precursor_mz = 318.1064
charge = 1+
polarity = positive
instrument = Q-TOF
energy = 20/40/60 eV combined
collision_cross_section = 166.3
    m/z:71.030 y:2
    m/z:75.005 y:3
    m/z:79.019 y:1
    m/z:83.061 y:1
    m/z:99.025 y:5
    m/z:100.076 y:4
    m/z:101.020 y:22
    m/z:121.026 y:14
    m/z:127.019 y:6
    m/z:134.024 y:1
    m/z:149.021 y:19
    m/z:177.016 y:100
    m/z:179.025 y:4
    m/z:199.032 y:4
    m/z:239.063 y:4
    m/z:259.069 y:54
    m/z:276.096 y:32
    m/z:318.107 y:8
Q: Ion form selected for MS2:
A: [M+H]+
Q: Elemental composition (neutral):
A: C13H14F3N3O3
Q: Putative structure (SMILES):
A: CC(=O)NC(C)(C)c1noc(-c2cc(C)oc2C(F)(F)F)n1
